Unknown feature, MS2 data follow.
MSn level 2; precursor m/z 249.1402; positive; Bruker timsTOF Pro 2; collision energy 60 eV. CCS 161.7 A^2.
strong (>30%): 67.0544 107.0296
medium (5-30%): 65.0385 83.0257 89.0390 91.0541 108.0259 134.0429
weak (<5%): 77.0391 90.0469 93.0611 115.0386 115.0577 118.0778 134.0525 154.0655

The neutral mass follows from [M+H]+ as 249.1402 - 1.0073 = 248.1329 Da.
10 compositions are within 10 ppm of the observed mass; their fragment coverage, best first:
C14H17FN2O +1.7 ppm, 94%
C9H20N4O2S +9.0 ppm, 89%
C7H14F2N8 +8.0 ppm, 47%
C11H18F2N2O2 -2.9 ppm, 44%
C17H16N2 +6.3 ppm, 37%
Going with C14H17FN2O here - most fragments fit it, +1.7 ppm off, RDBE 7.
Breaking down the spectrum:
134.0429 C8H5FN+, loss of C6H13NO
107.0296 C7H4F+, loss of C7H14N2O
91.0541 C7H7+, loss of C7H11FN2O; benzyl/tropylium
90.0469 C7H6+, loss of C7H12FN2O
89.0390 C7H5+, loss of C7H13FN2O
67.0544 C5H7+, loss of C9H11FN2O
65.0385 C5H5+, loss of C9H13FN2O
Annotated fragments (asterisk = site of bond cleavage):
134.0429 *Cc1ccc(F)c(C#N)c1
107.0296 *Cc1ccc(F)c(*)c1
67.0544 *CC(*)C1CC1
65.0385 *CC(*)C1CC1
Annotated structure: 5-{[(1-cyclopropyl-2-methoxyethyl)amino]methyl}-2-fluorobenzonitrile (C14H17FN2O), COCC(NCc1ccc(F)c(C#N)c1)C1CC1
